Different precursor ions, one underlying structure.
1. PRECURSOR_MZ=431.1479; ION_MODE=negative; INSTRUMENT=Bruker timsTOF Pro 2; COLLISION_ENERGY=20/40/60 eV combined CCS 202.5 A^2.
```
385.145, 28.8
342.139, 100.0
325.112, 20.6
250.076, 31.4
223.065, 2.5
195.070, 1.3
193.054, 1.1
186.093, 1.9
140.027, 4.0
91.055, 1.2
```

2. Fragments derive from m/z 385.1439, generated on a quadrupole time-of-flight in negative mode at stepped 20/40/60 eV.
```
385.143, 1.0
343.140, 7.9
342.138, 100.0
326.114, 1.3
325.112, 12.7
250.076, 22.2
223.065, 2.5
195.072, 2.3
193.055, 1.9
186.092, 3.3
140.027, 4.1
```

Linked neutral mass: 386.1497 from 431.1479 as [M+HCOO]-; 386.1512 from 385.1439 as [M-H]-
1. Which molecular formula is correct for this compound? C20H23ClN4O2
2. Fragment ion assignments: from the [M+HCOO]- precursor, 385.145 C20H22ClN4O2-; 342.139 C19H21ClN3O-; 325.112 C19H18ClN2O-; 250.076 C12H13ClN3O-; 140.027 C7H7ClN-
3. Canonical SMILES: NC(=O)NC(Cc1ccccc1)C(=O)NC1CCN(c2ccc(Cl)cc2)C1
